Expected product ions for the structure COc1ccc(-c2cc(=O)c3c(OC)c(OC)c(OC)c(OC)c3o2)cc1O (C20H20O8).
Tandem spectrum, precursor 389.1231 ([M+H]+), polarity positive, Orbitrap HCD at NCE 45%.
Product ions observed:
BEGIN PEAKS
313.0708,0.094
316.0577,0.026
331.0809,0.026
341.0653,0.074
344.0525,0.063
359.0757,1.000
374.0996,0.050
389.1231,0.020
END PEAKS
